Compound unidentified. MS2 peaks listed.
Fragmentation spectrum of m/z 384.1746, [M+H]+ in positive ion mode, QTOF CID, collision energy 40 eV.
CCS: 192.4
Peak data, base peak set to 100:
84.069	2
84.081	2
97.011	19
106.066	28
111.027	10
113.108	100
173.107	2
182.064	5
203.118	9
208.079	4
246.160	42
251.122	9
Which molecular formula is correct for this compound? C21H25N3O2S. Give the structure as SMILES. C(=O)(CCc1ccsc1)N1CCN(C2CCN(c3ccccc3)C2=O)CC1.
